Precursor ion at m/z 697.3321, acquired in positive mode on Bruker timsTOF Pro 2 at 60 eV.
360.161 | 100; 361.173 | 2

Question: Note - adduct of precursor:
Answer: [2M+Na]+
Question: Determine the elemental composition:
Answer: C18H27NO3S
